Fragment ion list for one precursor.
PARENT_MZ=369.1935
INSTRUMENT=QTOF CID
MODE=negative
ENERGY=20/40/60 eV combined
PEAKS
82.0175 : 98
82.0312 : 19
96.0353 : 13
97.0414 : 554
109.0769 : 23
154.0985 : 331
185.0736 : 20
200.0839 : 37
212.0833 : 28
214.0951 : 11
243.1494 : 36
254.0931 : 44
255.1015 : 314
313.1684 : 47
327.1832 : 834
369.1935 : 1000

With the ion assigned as [M-H]-, the free molecule has mass 369.1935 + 1.0073 = 370.2008.
Filtering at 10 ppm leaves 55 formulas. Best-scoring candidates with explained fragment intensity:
C20H26N4O3 +0.8 ppm, 99%
C14H27N8O2P +3.6 ppm, 99%
C13H23FN10O2 +4.9 ppm, 99%
Tie-break: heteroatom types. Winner C20H26N4O3 (+0.8 ppm, RDBE 10); runner-up C14H27N8O2P needs more element kinds.
Fragments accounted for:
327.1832 C18H23N4O2-, loss of C2H2O
313.1684 C17H21N4O2-, loss of C3H4O
154.0985 C7H12N3O-, loss of C13H13NO2
97.0414 C4H5N2O-, loss of C16H20N2O2
82.0175 C3H2N2O-, loss of C17H23N2O2
Matched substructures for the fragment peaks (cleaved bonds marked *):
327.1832 *CCc1cc(NC(CCCC)C(=O)Nc2cc(C)on2)ccc1N*
313.1684 *Cc1cc(NC(CCCC)C(=O)Nc2cc(C)on2)ccc1N*
97.0414 *Nc1cc(C)on1
82.0175 *Nc1cc(*)on1
The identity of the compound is CCCCC(Nc1ccc2c(c1)CCCC(=O)N2)C(=O)Nc1cc(C)on1, formula C20H26N4O3.
Why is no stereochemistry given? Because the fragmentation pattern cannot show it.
